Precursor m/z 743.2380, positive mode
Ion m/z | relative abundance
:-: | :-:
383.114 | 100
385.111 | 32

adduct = [2M+Na]+
formula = C19H21ClN2O3
instrument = Bruker timsTOF Pro 2
collision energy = 20 eV
ccs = 271.4
